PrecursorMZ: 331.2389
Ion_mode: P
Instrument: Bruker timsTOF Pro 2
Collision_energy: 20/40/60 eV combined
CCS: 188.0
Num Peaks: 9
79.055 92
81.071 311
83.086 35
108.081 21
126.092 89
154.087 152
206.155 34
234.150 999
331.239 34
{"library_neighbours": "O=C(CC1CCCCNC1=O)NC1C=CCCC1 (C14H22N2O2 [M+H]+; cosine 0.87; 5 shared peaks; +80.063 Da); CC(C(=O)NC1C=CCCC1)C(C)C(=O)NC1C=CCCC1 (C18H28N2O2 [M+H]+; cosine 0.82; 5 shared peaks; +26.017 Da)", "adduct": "[M+H]+", "neutral_mass": "330.2307", "formula": "C20H30N2O2", "precursor_ion": "C20H31N2O2+", "rdbe": "7", "smiles": "O=C(NC1CC=CCC1)C1CCCCC1C(=O)NC1CC=CCC1", "name": "(1R,2R)-N1,N2-bis(cyclohex-3-en-1-yl)cyclohexane-1,2-dicarboxamide"}
